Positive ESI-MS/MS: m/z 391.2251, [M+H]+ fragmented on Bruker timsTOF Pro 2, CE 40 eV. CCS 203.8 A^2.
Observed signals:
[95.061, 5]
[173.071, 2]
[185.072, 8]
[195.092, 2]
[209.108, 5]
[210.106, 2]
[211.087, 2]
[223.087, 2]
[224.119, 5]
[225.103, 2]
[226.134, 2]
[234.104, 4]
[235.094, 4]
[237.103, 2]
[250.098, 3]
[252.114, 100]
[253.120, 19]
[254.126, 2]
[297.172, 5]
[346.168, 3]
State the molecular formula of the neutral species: C22H26N6O. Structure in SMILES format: CCNC(=O)c1cn(-c2ccccc2)nc1C1CCCN(Cc2cncnc2)C1.
